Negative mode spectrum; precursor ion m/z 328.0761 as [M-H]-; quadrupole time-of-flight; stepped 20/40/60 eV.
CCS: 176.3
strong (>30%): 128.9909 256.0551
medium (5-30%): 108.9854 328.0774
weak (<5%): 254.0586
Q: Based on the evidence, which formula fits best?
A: C15H17ClFNO4
Q: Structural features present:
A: carboxylic acid, amide, benzene ring, aryl fluoride, aryl chloride
Q: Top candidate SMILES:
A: O=C(O)CCN(C(=O)c1ccc(Cl)cc1F)C1CCOCC1
